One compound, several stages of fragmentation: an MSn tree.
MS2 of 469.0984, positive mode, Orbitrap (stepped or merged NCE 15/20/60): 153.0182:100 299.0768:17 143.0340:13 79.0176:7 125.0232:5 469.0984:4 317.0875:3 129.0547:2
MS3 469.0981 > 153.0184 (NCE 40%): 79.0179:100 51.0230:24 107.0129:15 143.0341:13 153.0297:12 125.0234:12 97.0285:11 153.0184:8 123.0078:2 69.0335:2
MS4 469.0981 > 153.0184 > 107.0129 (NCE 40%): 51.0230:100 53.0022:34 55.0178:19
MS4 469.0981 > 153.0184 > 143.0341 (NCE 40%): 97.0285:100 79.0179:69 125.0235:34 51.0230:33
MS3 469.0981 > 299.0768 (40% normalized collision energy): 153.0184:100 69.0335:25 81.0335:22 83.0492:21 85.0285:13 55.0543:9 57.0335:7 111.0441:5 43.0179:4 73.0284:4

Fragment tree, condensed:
C20H21O13+ -(C13H16O9)-> C7H5O4+ -(CH2O2)-> C6H3O2+
C20H21O13+ -(C7H6O5)-> C13H15O8+
Adduct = [M+H]+
Formula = C20H20O13
Smiles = O=C(OCC1OCC(OC(=O)c2cc(O)c(O)c(O)c2)C(O)C1O)c1cc(O)c(O)c(O)c1
Name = Ginnalin a
Main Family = Sapindaceae
